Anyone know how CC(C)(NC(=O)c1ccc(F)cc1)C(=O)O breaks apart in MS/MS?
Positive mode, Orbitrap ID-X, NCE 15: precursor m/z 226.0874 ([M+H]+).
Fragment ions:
[
m/z 58.0651 (47) C3H8N+,
m/z 123.0240 (100) C7H4FO+,
m/z 180.0820 (21) C10H11FNO+,
m/z 208.0769 (4) C11H11FNO2+,
m/z 226.0875 (11) C11H13FNO3+
]
